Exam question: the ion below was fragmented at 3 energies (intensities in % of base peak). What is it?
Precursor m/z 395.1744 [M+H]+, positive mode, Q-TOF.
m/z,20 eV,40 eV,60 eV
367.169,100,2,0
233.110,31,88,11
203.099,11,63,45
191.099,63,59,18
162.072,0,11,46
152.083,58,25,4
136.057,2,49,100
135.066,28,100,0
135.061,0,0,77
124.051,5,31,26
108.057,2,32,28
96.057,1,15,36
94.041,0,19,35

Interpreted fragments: 233.110 C13H14FN2O+; 203.099 C12H12FN2+; 191.099 C11H12FN2+
Determine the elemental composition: C19H19FN8O
Structure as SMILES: Cc1nn(-c2ccccc2F)c(C)c1C1COCCN1c1nccn2nnnc12
